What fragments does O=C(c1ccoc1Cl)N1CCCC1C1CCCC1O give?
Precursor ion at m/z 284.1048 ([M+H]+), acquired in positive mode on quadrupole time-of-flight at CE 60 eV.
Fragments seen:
strong (>30%): 128.9741 [C5H2ClO2+] 86.9634
medium (5-30%): 72.9842 [C3H2Cl+] 77.0387 [C6H5+] 100.9789 [C4H2ClO+] 79.0545 [C6H7+]
weak (<5%): 91.0546 [C7H7+]
